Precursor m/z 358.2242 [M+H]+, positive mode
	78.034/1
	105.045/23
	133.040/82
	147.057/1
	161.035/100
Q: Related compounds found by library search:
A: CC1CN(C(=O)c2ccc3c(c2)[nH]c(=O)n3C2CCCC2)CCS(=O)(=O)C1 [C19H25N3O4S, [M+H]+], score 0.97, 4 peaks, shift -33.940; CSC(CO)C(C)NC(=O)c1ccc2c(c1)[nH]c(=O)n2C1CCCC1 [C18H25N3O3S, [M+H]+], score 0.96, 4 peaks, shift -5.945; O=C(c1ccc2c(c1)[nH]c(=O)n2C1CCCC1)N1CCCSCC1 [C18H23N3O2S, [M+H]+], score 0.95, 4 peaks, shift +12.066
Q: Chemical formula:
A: C19H27N5O2
Q: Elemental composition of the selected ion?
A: C19H28N5O2+
Q: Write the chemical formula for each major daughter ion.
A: 161.035 C8H5N2O2+, 133.040 C7H5N2O+, 105.045 C6H5N2+
Q: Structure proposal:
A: CN1CCN(C(=O)c2ccc3c(c2)[nH]c(=O)n3C2CCCC2)C(CN)C1
Q: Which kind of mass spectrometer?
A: Bruker timsTOF Pro 2
Q: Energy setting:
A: 60 eV
Q: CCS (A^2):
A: 197.4
